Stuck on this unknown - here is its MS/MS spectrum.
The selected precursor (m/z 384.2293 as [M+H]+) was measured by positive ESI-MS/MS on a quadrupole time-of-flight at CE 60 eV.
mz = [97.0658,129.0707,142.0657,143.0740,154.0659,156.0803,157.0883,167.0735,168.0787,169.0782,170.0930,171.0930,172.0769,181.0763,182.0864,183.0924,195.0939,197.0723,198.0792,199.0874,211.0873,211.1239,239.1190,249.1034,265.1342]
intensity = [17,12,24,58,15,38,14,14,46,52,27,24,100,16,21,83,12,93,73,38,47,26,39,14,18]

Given [M+H]+, one obtains M = 384.2293 - 1.0073 = 383.2220 Da.
Within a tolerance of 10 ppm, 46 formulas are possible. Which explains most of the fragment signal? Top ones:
C13H31FN7O3P +2.7 ppm, 63%
C22H29N3O3 +3.0 ppm, 91%
C19H31ClFN5 -8.3 ppm, 66%
Since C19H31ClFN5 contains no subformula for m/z 97.0658, and C22H29N3O3 yields C6H9O+, the latter is preferred.
Scoring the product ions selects C22H29N3O3 (mass error +3.0 ppm, RDBE 10).
What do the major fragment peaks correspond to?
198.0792 C12H10N2O+, loss of C10H20NO2
197.0723 C12H9N2O+, loss of C10H21NO2
183.0924 C12H11N2+, loss of C10H19NO3
169.0782 C11H9N2+, loss of C11H21NO3
143.0740 C10H9N+, loss of C12H21N2O3
Hence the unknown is c12ccccc1c(C(=O)NCC1(OC)CCOCC1)c1c(n2)CCN(CC)C1, corresponding to C22H29N3O3.
